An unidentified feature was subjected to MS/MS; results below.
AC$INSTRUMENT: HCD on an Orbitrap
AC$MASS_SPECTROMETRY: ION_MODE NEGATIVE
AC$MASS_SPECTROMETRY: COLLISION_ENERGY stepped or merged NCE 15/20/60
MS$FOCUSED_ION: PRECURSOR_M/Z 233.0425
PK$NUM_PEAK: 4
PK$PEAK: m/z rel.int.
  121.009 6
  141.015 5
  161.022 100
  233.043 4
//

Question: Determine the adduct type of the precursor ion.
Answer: [M-H]-
Question: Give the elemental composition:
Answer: C10H9F3O3
Question: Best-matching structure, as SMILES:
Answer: CC(Oc1ccc(C(F)(F)F)cc1)C(=O)O
Question: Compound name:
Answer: 2-[4-(trifluoromethyl)phenoxy]propanoic Acid
